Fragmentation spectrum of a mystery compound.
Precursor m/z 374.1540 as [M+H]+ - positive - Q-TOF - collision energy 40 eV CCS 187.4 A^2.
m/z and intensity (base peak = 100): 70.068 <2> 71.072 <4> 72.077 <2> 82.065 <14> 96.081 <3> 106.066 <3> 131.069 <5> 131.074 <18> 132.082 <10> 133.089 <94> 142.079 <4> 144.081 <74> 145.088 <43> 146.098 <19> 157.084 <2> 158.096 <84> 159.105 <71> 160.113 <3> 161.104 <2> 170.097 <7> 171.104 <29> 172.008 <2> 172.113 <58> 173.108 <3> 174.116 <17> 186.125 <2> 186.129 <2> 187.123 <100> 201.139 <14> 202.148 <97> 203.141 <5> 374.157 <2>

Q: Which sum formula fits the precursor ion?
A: C19H24N3O3S+
Q: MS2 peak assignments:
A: 202.148 C13H18N2+, 187.123 C12H15N2+, 133.089 C9H11N+
Q: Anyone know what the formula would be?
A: C19H23N3O3S
Q: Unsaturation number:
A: 10
Q: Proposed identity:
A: 5-({2,8-dimethyl-1H,2H,3H,4H,4aH,5H,9bH-pyrido[4,3-b]indol-5-yl}sulfonyl)-2-methoxypyridine
Q: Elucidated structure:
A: COc1ccc(S(=O)(=O)N2c3ccc(C)cc3C3CN(C)CCC32)cn1
